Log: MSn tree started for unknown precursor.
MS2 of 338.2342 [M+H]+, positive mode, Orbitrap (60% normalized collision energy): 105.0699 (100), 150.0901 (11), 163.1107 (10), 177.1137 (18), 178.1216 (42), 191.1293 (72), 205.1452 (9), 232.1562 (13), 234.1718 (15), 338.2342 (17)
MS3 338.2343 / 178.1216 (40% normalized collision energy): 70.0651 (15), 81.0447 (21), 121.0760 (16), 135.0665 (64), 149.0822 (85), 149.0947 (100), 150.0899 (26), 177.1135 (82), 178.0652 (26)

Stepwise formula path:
C20H28N5+, minus C11H14N gives C9H14N4+
{"formula": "C20H27N5", "smiles": "CC(c1ccccc1)N1CCN(c2cc(N3CCCC3)ncn2)CC1"}
